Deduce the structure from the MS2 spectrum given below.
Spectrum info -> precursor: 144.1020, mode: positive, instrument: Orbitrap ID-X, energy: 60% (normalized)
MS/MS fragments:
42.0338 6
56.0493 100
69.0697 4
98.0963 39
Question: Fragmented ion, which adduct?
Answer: [M+H]+
Question: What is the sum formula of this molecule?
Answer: C7H13NO2
Question: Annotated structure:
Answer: CC1CCNC(C(=O)O)C1
